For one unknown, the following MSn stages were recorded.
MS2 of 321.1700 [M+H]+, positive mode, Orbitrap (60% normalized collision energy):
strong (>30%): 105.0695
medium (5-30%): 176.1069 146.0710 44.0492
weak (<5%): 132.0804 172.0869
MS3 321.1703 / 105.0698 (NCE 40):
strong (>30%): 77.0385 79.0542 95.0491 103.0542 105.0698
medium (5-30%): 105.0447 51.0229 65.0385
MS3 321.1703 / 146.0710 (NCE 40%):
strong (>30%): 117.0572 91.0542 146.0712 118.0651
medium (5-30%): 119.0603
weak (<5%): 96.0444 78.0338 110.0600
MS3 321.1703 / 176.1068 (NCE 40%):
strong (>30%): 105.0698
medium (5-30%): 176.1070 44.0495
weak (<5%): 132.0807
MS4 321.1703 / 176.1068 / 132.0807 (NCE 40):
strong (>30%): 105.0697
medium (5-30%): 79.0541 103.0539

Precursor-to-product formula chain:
C19H21N4O+, minus C11H12N4O gives C8H9+
C19H21N4O+, minus C11H13NO gives C8H8N3+
C19H21N4O+, minus C8H7N3 gives C11H14NO+, minus C2H4O gives C9H10N+
Formula	C19H20N4O
Smiles	Cc1cccc(CC(=O)NCCn2ccc(-c3ccccn3)n2)c1
